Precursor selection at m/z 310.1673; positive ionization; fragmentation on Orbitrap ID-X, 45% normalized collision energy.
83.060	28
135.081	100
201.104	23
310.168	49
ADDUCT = [M+H]+
NEUTRAL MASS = 309.1590
FORMULA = C17H19N5O
FRAGMENTS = 135.081 C9H11O+, 83.060 C4H7N2+
SMILES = COc1cccc(CCNc2cc(-n3ccnc3C)ncn2)c1
